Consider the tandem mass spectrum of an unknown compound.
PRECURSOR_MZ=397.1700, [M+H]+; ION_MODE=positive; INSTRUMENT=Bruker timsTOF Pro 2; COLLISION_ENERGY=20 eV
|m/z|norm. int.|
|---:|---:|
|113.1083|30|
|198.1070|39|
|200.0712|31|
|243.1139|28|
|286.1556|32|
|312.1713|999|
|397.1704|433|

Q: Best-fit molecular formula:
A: C21H24N4O2S
Q: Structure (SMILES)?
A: Cc1cc(C)c2ncc(C(=O)N3CCN(C(C)c4nccs4)CC3)c(O)c2c1
